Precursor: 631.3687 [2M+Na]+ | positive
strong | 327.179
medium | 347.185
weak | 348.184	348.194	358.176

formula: C16H24N4O2
fragments: 327.179 C16H24N4NaO2+
instrument: Bruker timsTOF Pro 2
collision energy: 20 eV
ccs: 252.5
